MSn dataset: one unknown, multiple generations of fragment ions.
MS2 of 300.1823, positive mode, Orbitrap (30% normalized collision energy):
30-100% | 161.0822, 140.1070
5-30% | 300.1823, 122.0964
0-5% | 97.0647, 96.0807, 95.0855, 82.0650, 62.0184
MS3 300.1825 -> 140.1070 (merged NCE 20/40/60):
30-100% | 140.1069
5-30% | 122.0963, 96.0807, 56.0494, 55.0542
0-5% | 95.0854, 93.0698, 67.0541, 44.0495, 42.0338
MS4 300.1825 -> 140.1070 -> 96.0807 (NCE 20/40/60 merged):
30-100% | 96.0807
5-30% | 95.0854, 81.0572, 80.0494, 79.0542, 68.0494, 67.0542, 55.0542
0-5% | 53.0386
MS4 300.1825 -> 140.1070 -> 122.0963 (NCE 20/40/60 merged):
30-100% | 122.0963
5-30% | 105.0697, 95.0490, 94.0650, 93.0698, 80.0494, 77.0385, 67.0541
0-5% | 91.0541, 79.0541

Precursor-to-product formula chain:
C16H22N5O+ -(C8H8N4)-> C8H14NO+ -(C2H4O)-> C6H10N+
C16H22N5O+ -(C8H8N4)-> C8H14NO+ -(H2O)-> C8H12N+
{"adduct": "[M+H]+", "formula": "C16H21N5O", "smiles": "O=C(CCC1CCNCC1)Nc1ccc(-c2ncn[nH]2)cc1"}
